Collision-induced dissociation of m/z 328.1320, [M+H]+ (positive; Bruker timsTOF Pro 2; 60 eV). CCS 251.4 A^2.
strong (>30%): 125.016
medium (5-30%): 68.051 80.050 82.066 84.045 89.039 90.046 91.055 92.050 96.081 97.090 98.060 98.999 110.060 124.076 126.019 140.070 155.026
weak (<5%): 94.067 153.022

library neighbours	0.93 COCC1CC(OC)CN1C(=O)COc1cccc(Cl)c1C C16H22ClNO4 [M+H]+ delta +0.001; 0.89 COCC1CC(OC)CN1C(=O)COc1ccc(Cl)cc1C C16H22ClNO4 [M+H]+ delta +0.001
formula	C16H22ClNO4
smiles	COCC1CC(OC)CN1C(=O)COc1ccc(Cl)c(C)c1
